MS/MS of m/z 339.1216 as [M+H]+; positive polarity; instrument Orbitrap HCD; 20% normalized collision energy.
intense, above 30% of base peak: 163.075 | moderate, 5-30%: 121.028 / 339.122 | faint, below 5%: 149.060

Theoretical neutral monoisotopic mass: 338.1154. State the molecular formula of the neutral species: C20H18O5. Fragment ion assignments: 163.075 C10H11O2+, 121.028 C7H5O2+. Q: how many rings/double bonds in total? 12. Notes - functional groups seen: ester; benzene ring. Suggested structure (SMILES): Cc1cc(=O)oc2cc(OC(=O)c3ccc(OC(C)C)cc3)ccc12.
